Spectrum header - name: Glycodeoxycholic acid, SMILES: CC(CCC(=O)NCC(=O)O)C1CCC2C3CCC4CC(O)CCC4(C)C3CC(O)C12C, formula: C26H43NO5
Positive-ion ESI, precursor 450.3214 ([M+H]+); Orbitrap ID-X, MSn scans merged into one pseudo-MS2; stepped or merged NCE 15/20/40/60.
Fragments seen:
[414.300(999) [C26H40NO3+] 76.039(397) [C2H6NO2+] 107.085(358) [C8H11+] 81.070(354) [C6H9+] 95.085(329) [C7H11+] 93.070(285) [C7H9+] 105.070(267) [C8H9+] 133.101(265) [C10H13+] 119.085(261) [C9H11+] 339.268(258) [C24H35O+] 121.101(234) [C9H13+] 147.117(231) [C11H15+] 109.101(225) [C8H13+] 159.117(214) [C12H15+] 135.117(204) [C10H15+] 145.101(198) [C11H13+] 67.054(184) [C5H7+] 161.132(159) [C12H17+] 79.054(144) [C6H7+] 158.081(141) [C7H12NO3+]]
